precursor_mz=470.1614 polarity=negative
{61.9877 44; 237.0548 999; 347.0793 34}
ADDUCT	[M-H]-
CANDIDATE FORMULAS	C21H31ClN3O5P (-0.7 ppm), C24H21F4N5O (+1.0 ppm), C28H25NO6 (+1.0 ppm), C25H26FNO7 (-1.4 ppm); 128 CHNOPSFCl formulas within 5 ppm
FORMULA	C28H25NO6
FRAGMENTS	347.0793 C20H13NO5-, 237.0548 C15H9O3-
CLASS	Neoflavonoids
NAME	EiM07-19709
SMILES	c1ccccc1-c1cc(=O)oc2cc(OC(C)C(=O)NC(Cc3ccccc3)C(=O)OC)ccc12
INSTRUMENT	Orbitrap ID-X
COLLISION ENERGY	NCE 20
